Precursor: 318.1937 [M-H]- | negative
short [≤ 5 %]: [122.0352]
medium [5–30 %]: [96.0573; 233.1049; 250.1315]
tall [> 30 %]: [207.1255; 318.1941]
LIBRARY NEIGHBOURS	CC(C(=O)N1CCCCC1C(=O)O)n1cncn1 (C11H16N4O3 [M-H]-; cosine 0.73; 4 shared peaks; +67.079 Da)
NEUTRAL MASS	319.2008
FORMULA	C16H25N5O2
SMILES	N(C(=O)NCC=C(C)C)c1cnn(CC(=O)NC2CCCC2)c1
INSTRUMENT	Bruker timsTOF Pro 2
COLLISION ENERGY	20 eV
CCS	184.4
